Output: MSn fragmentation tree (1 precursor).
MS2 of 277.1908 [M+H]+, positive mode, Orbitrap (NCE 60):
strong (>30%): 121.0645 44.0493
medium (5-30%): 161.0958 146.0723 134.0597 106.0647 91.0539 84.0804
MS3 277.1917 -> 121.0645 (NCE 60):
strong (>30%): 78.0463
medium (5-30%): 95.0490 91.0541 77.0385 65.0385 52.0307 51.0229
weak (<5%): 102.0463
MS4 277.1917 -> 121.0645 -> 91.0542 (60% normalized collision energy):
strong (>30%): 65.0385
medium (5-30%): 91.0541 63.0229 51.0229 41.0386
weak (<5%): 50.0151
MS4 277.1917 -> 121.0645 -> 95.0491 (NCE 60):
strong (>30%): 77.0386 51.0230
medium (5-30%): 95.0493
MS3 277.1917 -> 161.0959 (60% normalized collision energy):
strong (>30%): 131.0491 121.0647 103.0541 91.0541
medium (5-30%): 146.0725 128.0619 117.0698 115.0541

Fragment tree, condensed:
C16H25N2O2+ -(C8H16N2O)-> C8H9O+ -(CH2O)-> C7H7+
C16H25N2O2+ -(C8H16N2O)-> C8H9O+ -(C2H2)-> C6H7O+
C16H25N2O2+ -(C5H12N2O)-> C11H13O+
{"formula": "C16H24N2O2", "smiles": "c1cc(C2C(CNC(C)=O)CCCN2C)ccc1OC"}
